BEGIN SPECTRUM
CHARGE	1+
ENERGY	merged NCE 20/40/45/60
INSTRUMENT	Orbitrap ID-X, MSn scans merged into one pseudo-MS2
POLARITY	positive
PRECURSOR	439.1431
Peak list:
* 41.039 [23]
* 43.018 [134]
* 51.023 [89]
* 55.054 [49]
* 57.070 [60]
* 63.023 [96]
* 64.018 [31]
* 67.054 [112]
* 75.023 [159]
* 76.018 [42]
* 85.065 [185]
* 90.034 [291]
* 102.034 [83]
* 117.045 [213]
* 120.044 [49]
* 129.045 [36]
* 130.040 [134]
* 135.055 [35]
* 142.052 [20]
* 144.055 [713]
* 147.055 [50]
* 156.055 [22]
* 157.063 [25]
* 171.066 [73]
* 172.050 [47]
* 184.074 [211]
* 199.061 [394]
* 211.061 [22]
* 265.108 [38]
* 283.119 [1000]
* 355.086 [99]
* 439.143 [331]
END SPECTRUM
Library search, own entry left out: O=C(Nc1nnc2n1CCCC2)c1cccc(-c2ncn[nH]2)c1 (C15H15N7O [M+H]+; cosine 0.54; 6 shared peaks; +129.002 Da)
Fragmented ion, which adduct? [M+H]+
Mass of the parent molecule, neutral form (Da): 438.1362
Formula: C22H22N4O4S
Peak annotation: 355.086 C17H15N4O3S+; 85.065 C5H9O+; 75.023 C6H3+; 67.054 C5H7+; 63.023 C5H3+; 57.070 C4H9+; 51.023 C4H3+; 43.018 C2H3O+
Ring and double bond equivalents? 14
Inferred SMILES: COc1ccc(S(=O)(=O)c2c(N)n(CC3CCCO3)c3nc4ccccc4nc23)cc1
